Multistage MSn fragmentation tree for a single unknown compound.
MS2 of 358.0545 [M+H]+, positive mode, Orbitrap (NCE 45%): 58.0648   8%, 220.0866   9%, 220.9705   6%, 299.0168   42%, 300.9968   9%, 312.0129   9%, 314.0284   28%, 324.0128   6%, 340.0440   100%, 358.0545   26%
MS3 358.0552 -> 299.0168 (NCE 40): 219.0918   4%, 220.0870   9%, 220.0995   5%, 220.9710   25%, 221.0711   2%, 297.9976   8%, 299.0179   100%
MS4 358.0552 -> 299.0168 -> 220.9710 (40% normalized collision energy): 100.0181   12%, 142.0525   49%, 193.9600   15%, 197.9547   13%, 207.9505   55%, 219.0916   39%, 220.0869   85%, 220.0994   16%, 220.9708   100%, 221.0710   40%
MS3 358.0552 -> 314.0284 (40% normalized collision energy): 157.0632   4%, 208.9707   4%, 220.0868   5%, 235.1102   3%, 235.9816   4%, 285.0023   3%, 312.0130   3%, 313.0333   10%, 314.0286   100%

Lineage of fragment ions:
C17H17BrN3O+ -(C2H5NO)-> C15H12BrN2+ -(C6H6)-> C9H6BrN2+
C17H17BrN3O+ -(C2H4O)-> C15H13BrN3+
{"formula": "C17H16BrN3O", "smiles": "CN(CCO)c1nc(-c2ccccc2)c2cc(Br)ccc2n1"}
